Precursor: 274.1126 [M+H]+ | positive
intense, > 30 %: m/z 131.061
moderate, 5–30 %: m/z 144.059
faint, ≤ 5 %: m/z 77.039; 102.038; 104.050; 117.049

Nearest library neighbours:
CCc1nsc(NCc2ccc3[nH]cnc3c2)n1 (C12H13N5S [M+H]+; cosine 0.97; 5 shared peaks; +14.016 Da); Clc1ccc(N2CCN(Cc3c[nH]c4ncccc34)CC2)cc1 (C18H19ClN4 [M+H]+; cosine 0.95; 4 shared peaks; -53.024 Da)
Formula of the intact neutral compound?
C13H15N5S
What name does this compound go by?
N-[(1H-1,3-benzodiazol-5-yl)methyl]-3-(propan-2-yl)-1,2,4-thiadiazol-5-amine
Candidate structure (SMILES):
c1(NCc2ccc3[nH]cnc3c2)nc(C(C)C)ns1
Instrument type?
Bruker timsTOF Pro 2
CE:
40 eV
CCS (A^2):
163.0
